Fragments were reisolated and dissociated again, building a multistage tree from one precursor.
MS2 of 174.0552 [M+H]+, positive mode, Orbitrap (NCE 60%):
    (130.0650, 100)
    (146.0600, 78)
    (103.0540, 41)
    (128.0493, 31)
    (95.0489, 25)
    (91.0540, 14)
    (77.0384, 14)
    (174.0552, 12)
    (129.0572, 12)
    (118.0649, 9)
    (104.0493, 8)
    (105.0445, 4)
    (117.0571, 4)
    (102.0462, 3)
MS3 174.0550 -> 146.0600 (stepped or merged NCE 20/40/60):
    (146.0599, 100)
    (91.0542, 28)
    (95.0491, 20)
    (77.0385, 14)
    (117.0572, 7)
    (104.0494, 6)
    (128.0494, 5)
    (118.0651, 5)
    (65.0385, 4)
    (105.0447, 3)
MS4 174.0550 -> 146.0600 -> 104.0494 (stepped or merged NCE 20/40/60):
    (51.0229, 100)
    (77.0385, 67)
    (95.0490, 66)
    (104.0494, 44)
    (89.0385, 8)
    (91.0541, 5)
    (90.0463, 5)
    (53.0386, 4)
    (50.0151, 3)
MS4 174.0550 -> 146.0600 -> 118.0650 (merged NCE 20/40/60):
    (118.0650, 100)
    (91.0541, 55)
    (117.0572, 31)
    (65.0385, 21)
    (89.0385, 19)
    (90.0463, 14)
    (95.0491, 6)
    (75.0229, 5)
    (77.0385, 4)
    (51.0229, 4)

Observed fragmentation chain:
C10H8NO2+ -(CO)-> C9H8NO+ -(C2H2O)-> C7H6N+
C10H8NO2+ -(CO)-> C9H8NO+ -(CO)-> C8H8N+
Question: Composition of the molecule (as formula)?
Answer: C10H7NO2
Question: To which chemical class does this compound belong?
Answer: Organoheterocyclic compounds > Quinolines and derivatives > Quinoline carboxylic acids
Question: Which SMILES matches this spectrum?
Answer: O=C(O)c1ccnc2ccccc12
Question: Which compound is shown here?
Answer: Quinoline-4-carboxylic acid
